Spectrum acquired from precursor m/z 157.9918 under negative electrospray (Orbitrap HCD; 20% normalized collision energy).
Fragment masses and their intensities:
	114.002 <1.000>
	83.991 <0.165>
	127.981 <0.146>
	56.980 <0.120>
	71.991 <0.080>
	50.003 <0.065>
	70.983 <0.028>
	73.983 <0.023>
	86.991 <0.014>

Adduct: [M-H]-
Assigned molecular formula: C5H5NO3S
Proposed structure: O=C(O)c1csc(CO)n1
